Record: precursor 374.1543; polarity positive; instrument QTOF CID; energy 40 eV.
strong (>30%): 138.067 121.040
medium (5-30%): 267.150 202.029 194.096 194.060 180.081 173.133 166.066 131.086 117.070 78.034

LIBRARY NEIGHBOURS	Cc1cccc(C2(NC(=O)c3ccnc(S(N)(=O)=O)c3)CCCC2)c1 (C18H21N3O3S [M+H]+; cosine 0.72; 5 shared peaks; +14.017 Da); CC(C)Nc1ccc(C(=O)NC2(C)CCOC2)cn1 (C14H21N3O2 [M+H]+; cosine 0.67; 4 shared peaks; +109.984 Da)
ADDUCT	[M+H]+
CANDIDATE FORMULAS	C19H23N3O3S (+2.7 ppm), C14H30Cl2N3O2P (+4.7 ppm), C15H29ClFNO4S (-5.3 ppm); 84 CHNOPSFCl formulas within 10 ppm
FORMULA	C19H23N3O3S
GROUPS	amide, sulfonamide, benzene ring, pyridine
SMILES	CC1(C)CCc2ccccc2C(NC(=O)c2ccnc(S(N)(=O)=O)c2)C1
